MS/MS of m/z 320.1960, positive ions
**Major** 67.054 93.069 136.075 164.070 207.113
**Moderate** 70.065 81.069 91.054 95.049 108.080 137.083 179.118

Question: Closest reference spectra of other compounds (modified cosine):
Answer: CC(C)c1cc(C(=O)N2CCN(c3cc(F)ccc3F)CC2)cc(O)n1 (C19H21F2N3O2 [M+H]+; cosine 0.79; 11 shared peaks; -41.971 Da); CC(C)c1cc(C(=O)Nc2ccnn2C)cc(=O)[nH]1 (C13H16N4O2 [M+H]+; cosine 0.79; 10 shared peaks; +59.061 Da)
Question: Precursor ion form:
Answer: [M+H]+
Question: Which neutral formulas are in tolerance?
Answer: C15H27F2N3S (-2.0 ppm), C10H22FN9O2 (+2.1 ppm), C17H25N3O3 (-2.7 ppm), C17H28ClF2N (+2.8 ppm); 9 CHNOPSFCl formulas within 5 ppm
Question: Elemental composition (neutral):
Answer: C17H25N3O3
Question: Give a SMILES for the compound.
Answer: O=c1cc(C(=O)N2CCNC(=O)C2CC(C)C)cc(C(C)C)[nH]1
Question: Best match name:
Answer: 4-[2-hydroxy-6-(propan-2-yl)pyridine-4-carbonyl]-3-(2-methylpropyl)piperazin-2-one
Question: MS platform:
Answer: Orbitrap ID-X
Question: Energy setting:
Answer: NCE 60
